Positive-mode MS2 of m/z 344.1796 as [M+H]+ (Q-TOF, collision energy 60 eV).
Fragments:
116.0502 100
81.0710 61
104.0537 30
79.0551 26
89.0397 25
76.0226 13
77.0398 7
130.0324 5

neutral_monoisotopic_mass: 343.1718. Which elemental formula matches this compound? C19H25N3OS. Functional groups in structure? amide; secondary amine; nitrile; thioether; benzene ring. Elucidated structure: N#Cc1cccc(CNC2CCC(C(=O)N3CCSCC3)CC2)c1.
